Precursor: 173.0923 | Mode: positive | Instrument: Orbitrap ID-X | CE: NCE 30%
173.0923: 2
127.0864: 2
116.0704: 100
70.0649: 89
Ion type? [M+H]+. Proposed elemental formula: C7H12N2O3. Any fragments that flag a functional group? 70.0649 = pyrrolinium (proline/pyrrolidine immonium). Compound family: Amino acids, peptides, and analogues. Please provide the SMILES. NCC(=O)N1CCCC1C(=O)O. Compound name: Glycyl-L-proline. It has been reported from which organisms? Homo sapiens.
